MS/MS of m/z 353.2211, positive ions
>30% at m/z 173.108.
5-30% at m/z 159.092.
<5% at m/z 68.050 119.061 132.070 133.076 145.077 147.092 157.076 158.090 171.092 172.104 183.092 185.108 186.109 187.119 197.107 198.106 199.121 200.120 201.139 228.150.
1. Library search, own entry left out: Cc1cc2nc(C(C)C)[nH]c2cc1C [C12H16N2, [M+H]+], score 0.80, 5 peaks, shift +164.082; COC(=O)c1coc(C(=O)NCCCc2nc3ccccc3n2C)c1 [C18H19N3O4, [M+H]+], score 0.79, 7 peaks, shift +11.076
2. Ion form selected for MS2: [M+H]+
3. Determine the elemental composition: C18H24N8
4. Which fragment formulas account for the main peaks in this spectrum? 173.108 C11H13N2+; 159.092 C10H11N2+
5. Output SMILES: CC1CN(Cc2cnnn2C)c2ccccc2N(Cc2cnnn2C)C1
6. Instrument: Bruker timsTOF Pro 2
7. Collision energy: 40 eV
